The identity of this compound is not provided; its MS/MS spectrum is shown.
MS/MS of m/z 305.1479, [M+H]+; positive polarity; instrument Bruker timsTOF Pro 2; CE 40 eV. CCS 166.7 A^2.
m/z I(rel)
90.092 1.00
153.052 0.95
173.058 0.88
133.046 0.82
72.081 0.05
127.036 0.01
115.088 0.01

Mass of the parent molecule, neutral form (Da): 304.1399
Which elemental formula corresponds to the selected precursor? C14H20F3N2O2+
Which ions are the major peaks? 173.058 C9H8F3+; 90.092 C4H12NO+; 72.081 C4H10N+
m/z 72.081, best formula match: C4H10N+
What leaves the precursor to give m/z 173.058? C5H12N2O2
Molecular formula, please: C14H19F3N2O2
Unsaturation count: 5
Contained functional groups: alcohol, urea, benzene ring, trifluoromethyl
Structure, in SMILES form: CCC(CO)NC(=O)NC(C)c1ccc(C(F)(F)F)cc1
Compound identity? 3-(1-hydroxybutan-2-yl)-1-[(1R)-1-[4-(trifluoromethyl)phenyl]ethyl]urea
